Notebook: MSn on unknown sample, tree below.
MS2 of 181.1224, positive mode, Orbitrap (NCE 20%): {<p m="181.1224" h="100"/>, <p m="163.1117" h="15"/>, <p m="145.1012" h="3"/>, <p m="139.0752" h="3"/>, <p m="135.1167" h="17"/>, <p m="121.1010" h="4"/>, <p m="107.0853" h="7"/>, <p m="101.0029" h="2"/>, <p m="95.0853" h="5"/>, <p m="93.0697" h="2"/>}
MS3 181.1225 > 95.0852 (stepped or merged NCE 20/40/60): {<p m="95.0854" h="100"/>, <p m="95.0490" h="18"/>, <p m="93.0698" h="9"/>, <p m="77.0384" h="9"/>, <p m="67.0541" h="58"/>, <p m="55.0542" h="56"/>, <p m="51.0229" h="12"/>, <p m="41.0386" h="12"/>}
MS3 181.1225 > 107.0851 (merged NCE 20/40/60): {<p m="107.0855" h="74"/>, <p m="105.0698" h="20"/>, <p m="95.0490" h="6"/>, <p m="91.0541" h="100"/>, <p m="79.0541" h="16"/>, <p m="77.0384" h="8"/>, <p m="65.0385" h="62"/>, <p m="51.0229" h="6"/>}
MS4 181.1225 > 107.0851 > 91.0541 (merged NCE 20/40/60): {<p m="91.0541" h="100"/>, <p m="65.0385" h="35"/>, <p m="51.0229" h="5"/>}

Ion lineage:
C11H17O2+ -(C4H6O2)-> C7H11+
C11H17O2+ -(C3H6O2)-> C8H11+ -(CH4)-> C7H7+
Q: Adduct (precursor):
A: [M+H]+
Q: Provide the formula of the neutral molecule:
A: C11H16O2
Q: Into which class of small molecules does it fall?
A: Organoheterocyclic compounds / Benzofurans
Q: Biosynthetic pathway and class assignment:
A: Terpenoids; Apocarotenoids; Apocarotenoids (β-)
Q: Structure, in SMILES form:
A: CC1(C)CCCC2(C)OC(=O)C=C12
Q: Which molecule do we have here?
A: Dihydroactinidiolide
